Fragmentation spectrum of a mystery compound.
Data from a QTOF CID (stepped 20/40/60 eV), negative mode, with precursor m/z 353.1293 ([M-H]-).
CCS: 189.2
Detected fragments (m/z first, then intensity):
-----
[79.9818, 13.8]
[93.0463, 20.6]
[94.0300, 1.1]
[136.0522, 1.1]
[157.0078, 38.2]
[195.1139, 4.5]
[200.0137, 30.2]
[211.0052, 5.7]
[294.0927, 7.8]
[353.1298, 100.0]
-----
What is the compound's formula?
C15H22N4O4S
SMILES:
NC(=O)CC(NC(=O)c1ccnc(S(N)(=O)=O)c1)C1CCCCC1
